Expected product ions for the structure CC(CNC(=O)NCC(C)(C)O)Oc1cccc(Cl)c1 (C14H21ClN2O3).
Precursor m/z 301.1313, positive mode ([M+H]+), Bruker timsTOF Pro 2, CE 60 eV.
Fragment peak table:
peak,Ion m/z,int,ion
1,70.0668,78,C4H8N+
2,72.0809,1000,C4H10N+
3,73.0066,56,C6H+
4,74.0147,72,C6H2+
5,77.0395,90,C6H5+
6,90.0923,53,C4H12NO+
7,93.0328,48,C6H5O+
8,94.0421,83,
9,99.0554,60,C4H7N2O+
10,105.0716,53,C8H9+
11,111.0009,195,C6H4Cl+
12,132.0556,63,
13,141.0095,79,
14,141.0225,63,
